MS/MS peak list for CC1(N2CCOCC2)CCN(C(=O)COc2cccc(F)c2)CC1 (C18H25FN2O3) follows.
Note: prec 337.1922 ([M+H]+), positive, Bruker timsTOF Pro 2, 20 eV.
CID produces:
(88.0758,74.9) [C4H10NO+] (100.0760,15.5) [C5H10NO+] (170.0612,2.2) [C8H9FNO2+] (182.0619,8.2) [C9H9FNO2+] (250.1243,100.0) [C14H17FNO2+] (337.1924,56.6) [C18H26FN2O3+]
Ion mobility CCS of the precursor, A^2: 170.4
